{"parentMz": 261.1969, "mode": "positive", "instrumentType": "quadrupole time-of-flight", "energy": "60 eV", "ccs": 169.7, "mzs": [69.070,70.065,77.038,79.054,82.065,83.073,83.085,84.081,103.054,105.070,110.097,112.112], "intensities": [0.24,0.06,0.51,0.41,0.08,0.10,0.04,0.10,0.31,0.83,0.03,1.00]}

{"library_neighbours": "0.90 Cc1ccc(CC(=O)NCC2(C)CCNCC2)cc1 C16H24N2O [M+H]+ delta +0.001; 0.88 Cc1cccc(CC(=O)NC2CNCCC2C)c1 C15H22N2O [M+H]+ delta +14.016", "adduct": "[M+H]+", "candidate_formulas": "C13H25FN2O2 (-1.5 ppm), C16H24N2O (+2.9 ppm), C14H29O2P (-3.4 ppm), C15H29ClO (-4.1 ppm), C9H21FN8 (+8.8 ppm)", "formula": "C16H24N2O", "fragments": "112.112 C7H14N+, 105.070 C8H9+, 103.054 C8H7+, 84.081 C5H10N+, 83.073 C5H9N+, 79.054 C6H7+, 77.038 C6H5+, 69.070 C5H9+", "diagnostic_ions": "84.081 = tetrahydropyridinium (piperidine type), 77.038 = phenyl", "smiles": "Cc1ccc(CNC(=O)CN2CCCC(C)C2)cc1"}
